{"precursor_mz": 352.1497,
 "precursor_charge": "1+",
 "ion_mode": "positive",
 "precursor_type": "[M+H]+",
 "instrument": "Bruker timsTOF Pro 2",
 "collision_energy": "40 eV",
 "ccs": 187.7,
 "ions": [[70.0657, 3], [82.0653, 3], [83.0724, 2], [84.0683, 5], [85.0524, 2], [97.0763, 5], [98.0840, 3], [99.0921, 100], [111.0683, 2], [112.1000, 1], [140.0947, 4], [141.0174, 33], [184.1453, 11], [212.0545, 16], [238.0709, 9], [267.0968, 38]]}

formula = C17H22FN3O2S
smiles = C=CCNC(=O)CN1CCN(C(=O)CSc2ccc(F)cc2)CC1
